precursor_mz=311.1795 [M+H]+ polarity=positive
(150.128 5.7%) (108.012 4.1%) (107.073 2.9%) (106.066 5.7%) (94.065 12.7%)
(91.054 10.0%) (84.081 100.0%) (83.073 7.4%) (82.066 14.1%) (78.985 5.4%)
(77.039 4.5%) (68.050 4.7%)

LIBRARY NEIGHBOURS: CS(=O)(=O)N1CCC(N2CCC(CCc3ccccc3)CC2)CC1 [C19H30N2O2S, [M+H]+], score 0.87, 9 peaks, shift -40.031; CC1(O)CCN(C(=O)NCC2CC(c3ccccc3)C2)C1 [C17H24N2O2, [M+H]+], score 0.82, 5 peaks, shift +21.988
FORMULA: C16H26N2O2S
DIAGNOSTIC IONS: 91.054 = benzyl/tropylium; 84.081 = tetrahydropyridinium (piperidine type); 77.039 = phenyl
SMILES: CCCCc1ccc(NC2CCN(S(C)(=O)=O)CC2)cc1
INSTRUMENT: Bruker timsTOF Pro 2
COLLISION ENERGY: 60 eV
CCS: 177.9
